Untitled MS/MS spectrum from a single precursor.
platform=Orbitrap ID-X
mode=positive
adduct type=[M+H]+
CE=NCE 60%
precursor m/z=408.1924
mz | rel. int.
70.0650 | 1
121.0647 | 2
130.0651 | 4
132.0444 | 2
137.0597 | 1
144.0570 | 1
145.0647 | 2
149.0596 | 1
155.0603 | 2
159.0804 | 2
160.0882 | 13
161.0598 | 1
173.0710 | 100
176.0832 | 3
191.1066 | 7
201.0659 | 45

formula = C23H25N3O4
smiles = c1cccc2c(=O)nc(CCC(=O)N3CCCC3c3ccc(OC)c(OC)c3)[nH]c12
